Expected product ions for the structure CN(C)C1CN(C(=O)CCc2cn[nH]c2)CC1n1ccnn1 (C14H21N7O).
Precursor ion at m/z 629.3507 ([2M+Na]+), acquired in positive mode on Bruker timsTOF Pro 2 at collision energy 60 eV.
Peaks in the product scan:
214.097 = 11; 235.154 = 2; 326.171 = 100 <C14H21N7NaO+>
